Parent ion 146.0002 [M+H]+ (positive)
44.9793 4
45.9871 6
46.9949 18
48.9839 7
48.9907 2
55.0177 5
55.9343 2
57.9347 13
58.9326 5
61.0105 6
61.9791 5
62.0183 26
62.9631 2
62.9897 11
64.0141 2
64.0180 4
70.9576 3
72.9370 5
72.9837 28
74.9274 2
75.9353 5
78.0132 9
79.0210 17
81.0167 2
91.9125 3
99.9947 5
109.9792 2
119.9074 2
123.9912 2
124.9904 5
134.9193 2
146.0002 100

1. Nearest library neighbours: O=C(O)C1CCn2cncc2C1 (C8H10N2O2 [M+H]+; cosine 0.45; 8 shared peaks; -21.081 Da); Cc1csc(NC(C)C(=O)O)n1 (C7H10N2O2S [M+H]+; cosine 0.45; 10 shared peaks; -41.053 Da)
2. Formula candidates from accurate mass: C4H4NO3P (+0.3 ppm), C5H4ClNO2 (-0.9 ppm)
3. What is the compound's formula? C5H4ClNO2
4. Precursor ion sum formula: C5H5ClNO2+
5. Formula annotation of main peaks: 99.9947 C4H3ClN+
6. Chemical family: Organoheterocyclic compounds > Pyridines and derivatives > Hydropyridines
7. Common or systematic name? Gimeracil
8. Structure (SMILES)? O=c1cc(O)c(Cl)c[nH]1
9. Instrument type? Orbitrap ID-X, MSn scans merged into one pseudo-MS2
10. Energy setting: NCE 20/40/60 merged
